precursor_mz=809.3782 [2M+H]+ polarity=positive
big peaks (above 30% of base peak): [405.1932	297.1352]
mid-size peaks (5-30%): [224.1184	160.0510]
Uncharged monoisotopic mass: 404.1848
Formula: C23H24N4O3
Best-matching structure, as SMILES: Cc1ccn2ncc(C(=O)NC3C4CCC(C4)C3C(=O)OCc3ccccc3)c2n1
Instrument: Bruker timsTOF Pro 2
Which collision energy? 40 eV
Collision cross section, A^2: 275.8
